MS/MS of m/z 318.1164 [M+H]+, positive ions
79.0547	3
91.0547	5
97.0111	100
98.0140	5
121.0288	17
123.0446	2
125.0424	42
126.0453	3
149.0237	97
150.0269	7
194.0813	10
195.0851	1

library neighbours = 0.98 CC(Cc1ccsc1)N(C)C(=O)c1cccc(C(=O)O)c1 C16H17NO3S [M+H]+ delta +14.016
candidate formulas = C17H19NO3S (+1.8 ppm), C12H20ClN5OS (+4.5 ppm), C15H16FN5S (-6.1 ppm), C10H16FN7O2S (+6.6 ppm); 49 CHNOPSFCl formulas within 10 ppm
formula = C17H19NO3S
fragments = 149.0237 C8H5O3+, 125.0424 C7H9S+, 97.0111 C5H5S+
smiles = CCN(C(=O)c1cccc(C(=O)O)c1)C(C)Cc1ccsc1
instrument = Bruker timsTOF Pro 2
collision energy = 40 eV
ccs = 170.1
